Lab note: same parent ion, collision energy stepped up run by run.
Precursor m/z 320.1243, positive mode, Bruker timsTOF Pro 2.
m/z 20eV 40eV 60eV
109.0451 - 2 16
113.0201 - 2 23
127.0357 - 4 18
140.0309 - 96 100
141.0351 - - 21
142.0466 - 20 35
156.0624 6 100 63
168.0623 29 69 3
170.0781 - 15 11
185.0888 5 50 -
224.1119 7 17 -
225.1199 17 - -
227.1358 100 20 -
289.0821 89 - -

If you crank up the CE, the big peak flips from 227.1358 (C12H17F2N2+) to 140.0309 (C7H4F2N+).
Which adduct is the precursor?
[M+H]+
Formula:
C13H19F2N3O2S
Write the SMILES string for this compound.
N1(c2ccc(F)cc2F)CCC(C)N(S(=O)(=O)NC)CC1
